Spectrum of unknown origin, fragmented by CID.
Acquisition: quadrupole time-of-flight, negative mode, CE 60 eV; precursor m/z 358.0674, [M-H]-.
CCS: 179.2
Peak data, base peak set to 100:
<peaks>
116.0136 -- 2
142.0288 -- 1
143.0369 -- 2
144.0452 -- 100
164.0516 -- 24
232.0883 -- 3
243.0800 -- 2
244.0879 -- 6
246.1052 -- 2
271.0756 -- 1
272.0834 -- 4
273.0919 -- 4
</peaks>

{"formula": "C17H14FN3O3S", "name": "7-fluoro-N-(1H-indol-7-yl)-2-oxo-1,2,3,4-tetrahydroquinoline-6-sulfonamide", "smiles": "O=C1CCc2cc(S(=O)(=O)Nc3cccc4cc[nH]c34)c(F)cc2N1"}
